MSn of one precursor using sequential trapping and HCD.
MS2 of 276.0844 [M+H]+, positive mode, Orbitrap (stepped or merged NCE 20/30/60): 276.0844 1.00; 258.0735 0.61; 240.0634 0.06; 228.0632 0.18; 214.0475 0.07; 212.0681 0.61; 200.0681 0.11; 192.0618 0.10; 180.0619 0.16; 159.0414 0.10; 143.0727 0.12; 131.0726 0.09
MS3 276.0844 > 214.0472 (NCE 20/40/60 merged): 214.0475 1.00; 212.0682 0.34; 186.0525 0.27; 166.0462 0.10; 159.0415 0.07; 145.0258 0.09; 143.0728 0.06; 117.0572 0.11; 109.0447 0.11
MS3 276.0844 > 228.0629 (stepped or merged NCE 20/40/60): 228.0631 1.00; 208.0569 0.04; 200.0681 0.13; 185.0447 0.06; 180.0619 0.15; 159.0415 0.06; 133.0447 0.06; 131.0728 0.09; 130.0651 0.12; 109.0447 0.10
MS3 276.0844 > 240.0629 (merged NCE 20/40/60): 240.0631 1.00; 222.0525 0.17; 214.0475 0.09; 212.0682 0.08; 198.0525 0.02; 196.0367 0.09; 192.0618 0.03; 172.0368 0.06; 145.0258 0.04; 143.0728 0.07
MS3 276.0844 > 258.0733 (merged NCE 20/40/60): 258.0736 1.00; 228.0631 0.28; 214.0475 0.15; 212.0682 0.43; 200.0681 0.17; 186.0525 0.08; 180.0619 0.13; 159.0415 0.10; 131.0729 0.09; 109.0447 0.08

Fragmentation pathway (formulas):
C12H13F3NO3+ -(C2H6O2)-> C10H7F3NO+
C12H13F3NO3+ -(CH4O2)-> C11H9F3NO+
C12H13F3NO3+ -(H4O2)-> C12H9F3NO+
C12H13F3NO3+ -(H2O)-> C12H11F3NO2+
Based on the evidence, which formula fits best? C12H12F3NO3. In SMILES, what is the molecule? O=C(O)c1cc(C(F)(F)F)ccc1N1CCOCC1.
